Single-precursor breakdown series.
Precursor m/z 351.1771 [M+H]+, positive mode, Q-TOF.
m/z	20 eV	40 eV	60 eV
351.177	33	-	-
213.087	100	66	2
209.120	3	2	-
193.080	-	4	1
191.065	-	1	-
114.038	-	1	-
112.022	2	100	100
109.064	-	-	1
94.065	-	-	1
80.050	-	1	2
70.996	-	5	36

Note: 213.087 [C10H14FN2S+] is the top peak at low CE, replaced by 112.022 [C5H6NS+] once the energy is high.
For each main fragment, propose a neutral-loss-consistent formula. 213.087 C10H14FN2S+; 112.022 C5H6NS+. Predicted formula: C16H23FN6S. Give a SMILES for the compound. Cc1nc(CN2CC(F)CC2CN(C)Cc2nccc(N)n2)cs1.
